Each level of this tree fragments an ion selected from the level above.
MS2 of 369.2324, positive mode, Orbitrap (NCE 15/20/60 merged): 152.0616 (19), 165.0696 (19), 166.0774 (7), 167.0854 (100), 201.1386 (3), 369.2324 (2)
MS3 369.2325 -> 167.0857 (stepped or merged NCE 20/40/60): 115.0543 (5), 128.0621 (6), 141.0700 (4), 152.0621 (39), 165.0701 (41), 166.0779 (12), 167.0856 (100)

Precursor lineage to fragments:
C26H29N2+ -(C13H18N2)-> C13H11+
adduct: [M+H]+
formula: C26H28N2
smiles: C(=CCN1CCN(C(c2ccccc2)c2ccccc2)CC1)c1ccccc1
name: cinnarizine
